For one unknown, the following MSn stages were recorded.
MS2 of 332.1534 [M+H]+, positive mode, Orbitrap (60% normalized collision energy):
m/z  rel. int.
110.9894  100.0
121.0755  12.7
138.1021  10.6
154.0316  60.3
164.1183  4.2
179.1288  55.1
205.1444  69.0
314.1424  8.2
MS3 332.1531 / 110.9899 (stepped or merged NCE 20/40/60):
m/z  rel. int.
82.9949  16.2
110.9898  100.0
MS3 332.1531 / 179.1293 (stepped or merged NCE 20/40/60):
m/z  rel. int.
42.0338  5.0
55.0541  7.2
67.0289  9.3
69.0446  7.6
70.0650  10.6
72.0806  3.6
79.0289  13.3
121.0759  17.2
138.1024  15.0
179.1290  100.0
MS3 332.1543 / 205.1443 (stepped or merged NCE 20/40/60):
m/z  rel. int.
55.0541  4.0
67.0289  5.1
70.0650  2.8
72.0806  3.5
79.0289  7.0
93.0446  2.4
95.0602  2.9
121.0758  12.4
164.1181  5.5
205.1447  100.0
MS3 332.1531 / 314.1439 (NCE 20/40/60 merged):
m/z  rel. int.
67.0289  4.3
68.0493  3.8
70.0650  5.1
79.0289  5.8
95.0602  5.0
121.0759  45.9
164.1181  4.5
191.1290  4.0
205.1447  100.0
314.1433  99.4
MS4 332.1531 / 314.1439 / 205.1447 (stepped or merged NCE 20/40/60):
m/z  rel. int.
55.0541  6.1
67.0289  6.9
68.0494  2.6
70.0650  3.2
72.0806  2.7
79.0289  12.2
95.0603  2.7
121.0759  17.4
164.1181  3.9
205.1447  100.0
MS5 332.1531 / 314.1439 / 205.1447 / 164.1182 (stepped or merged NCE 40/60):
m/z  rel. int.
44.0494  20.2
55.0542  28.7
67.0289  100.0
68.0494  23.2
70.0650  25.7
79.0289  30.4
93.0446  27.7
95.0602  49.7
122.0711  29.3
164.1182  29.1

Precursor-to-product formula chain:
C16H22N5OS+, minus C11H19N5 gives C5H3OS+
C16H22N5OS+, minus C7H7NOS gives C9H15N4+
C16H22N5OS+, minus C5H5NOS gives C11H17N4+
C16H22N5OS+, minus H2O gives C16H20N5S+, minus C5H3NS gives C11H17N4+, minus C2H3N gives C9H14N3+
Candidate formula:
C16H21N5OS
Any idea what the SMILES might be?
Cc1nc(NCCNC(=O)c2cccs2)cc(N2CCCC2)n1
